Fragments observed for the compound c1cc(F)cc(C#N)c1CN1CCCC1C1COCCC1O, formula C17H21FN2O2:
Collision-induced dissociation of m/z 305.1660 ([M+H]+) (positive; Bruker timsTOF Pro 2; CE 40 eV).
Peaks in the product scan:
high (30-100%): 134.0406 [C8H5FN+]
mid (5-30%): 163.0673 [C9H8FN2+], 203.0988 [C12H12FN2+], 257.1457 [C16H18FN2+], 287.1567 [C17H20FN2O+]
low (0-5%): 79.0543 [C6H7+], 107.0293 [C7H4F+], 151.0671 [C8H8FN2+], 177.0831 [C10H10FN2+], 189.0835 [C11H10FN2+]
